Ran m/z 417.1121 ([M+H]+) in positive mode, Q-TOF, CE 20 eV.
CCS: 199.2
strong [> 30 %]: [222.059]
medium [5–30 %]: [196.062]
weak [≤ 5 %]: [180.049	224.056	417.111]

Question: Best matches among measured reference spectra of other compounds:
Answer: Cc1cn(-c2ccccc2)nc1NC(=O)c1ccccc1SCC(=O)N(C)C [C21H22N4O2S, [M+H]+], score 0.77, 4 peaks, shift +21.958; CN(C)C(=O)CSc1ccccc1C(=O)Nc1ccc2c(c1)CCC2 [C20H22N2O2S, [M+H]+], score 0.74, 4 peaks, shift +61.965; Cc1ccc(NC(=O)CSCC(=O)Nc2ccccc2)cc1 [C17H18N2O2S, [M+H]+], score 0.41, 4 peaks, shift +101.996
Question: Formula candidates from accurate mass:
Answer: C16H22ClF4N2O2P (+1.1 ppm), C20H20N2O6S (+1.5 ppm), C21H13FN6O3 (+3.6 ppm), C18H14F6N4O (-5.7 ppm), C10H21ClF4N6O3S (+6.7 ppm); 237 CHNOPSFCl formulas within 10 ppm
Question: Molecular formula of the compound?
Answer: C20H20N2O6S
Question: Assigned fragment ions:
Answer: 224.056 C10H10NO5+, 222.059 C11H12NO2S+, 196.062 C9H10NO4+
Question: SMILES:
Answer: c12sc(NC(C)=O)c(C(=O)OCC(=O)Nc3ccc4c(c3)OCO4)c1CCCC2
